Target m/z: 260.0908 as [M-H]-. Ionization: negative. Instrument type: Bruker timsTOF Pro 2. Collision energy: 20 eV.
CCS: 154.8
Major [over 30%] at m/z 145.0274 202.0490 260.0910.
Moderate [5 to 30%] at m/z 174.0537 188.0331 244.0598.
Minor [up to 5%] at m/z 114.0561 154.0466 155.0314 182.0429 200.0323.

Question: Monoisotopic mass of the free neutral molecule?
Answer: 261.0977
Question: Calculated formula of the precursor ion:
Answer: C12H13F3NO2-
Question: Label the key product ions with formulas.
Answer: 244.0598 C11H9F3NO2-; 202.0490 C9H7F3NO-; 188.0331 C8H5F3NO-; 174.0537 C8H7F3N-; 145.0274 C7H4F3-
Question: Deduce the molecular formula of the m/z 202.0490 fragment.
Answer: C9H7F3NO-
Question: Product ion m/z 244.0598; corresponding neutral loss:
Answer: CH4
Question: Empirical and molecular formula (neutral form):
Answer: C12H14F3NO2
Question: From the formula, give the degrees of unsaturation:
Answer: 5
Question: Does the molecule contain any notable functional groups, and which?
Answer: amide, alcohol, benzene ring, trifluoromethyl
Question: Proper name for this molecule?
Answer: N-(2-hydroxy-2-methylpropyl)-4-(trifluoromethyl)benzamide
Question: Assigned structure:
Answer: CC(C)(O)CNC(=O)c1ccc(C(F)(F)F)cc1
